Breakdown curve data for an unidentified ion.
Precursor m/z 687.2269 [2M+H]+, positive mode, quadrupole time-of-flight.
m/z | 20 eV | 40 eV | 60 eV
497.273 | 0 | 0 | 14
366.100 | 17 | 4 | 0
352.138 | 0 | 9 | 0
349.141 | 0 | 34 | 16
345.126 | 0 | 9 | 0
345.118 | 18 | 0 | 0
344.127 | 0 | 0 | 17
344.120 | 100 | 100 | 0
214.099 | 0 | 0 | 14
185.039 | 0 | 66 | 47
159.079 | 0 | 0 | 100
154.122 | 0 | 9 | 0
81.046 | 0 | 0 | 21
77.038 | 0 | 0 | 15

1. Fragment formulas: 81.046 C4H5N2+, 77.038 C6H5+
2. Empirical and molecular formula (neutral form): C16H17N5O2S
3. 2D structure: O=S(=O)(Nc1cc(-c2ccccc2)n[nH]1)c1cnn(C2CCC2)c1
